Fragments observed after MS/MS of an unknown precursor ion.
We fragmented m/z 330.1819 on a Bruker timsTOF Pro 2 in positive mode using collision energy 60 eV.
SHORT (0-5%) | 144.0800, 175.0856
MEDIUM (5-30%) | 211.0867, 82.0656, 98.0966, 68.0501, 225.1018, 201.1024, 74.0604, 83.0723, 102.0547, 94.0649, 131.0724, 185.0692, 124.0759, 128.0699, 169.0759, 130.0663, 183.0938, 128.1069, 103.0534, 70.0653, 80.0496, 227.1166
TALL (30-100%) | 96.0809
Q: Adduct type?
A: [M+H]+
Q: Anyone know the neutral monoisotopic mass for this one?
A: 329.1739
Q: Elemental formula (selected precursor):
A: C18H24N3O3+
Q: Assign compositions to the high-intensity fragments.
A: 211.0867 C13H11N2O+, 96.0809 C6H10N+, 82.0656 C5H8N+
Q: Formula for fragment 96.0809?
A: C6H10N+
Q: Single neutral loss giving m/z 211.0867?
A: C5H13NO2
Q: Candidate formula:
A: C18H23N3O3
Q: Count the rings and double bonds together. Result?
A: 9
Q: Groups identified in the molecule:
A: ester, methoxy, tertiary amine, aniline nitrogen, benzene ring, piperidine
Q: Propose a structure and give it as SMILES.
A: o1ccnc1-c1ccc(C)c(NC2CCN(CC(=O)OC)CC2)c1
